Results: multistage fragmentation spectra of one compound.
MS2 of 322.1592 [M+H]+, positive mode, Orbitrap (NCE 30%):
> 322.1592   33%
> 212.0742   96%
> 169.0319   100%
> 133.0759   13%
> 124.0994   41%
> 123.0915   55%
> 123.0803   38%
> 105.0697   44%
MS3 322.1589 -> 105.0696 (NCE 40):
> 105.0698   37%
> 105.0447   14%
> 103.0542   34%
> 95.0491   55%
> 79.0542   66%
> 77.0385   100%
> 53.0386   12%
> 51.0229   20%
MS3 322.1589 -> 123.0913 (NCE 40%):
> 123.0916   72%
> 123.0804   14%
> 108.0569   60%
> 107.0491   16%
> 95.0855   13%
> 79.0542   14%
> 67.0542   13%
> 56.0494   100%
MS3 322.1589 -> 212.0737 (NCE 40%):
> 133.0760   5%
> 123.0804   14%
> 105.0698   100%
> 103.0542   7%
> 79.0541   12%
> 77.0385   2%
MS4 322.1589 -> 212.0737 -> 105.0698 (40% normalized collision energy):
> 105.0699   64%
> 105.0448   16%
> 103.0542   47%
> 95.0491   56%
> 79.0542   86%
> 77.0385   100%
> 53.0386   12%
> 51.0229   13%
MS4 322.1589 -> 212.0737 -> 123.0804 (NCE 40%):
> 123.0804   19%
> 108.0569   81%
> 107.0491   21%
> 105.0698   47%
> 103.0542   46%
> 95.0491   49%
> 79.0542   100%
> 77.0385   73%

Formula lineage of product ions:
C16H24N3O2S+ -(C8H15N3O2S)-> C8H9+
C16H24N3O2S+ -(C9H13NO2S)-> C7H11N2+
C16H24N3O2S+ -(C6H10N2)-> C10H14NO2S+ -(C2H5NO2S)-> C8H9+
Question: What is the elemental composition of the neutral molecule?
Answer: C16H23N3O2S
Question: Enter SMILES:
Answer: Cc1ccc(C)c(S(=O)(=O)N(C)Cc2c(C)nn(C)c2C)c1
